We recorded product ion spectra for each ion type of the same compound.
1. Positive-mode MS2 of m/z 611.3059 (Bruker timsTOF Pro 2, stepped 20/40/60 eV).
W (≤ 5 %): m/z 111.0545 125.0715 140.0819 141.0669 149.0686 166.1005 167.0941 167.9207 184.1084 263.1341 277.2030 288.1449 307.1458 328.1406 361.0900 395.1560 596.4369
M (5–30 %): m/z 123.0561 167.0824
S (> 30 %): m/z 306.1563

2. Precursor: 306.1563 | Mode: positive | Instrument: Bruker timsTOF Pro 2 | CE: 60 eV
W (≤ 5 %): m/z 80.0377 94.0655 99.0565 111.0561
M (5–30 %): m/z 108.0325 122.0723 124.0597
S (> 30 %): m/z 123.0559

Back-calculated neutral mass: 305.1493 from 611.3059 as [2M+H]+, 305.1490 from 306.1563 as [M+H]+.
Q: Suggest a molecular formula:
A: C14H19N5O3
Q: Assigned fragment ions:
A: from the [M+H]+ precursor, 123.0559 C6H7N2O+; 122.0723 C6H8N3+
Q: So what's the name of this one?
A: 3-ethyl-N-[(3S,4S)-4-[(1-methyl-1H-pyrazol-4-yl)oxy]oxolan-3-yl]-1H-pyrazole-5-carboxamide
Q: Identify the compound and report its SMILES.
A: C1(Oc2cnn(C)c2)COCC1NC(=O)c1cc(CC)n[nH]1
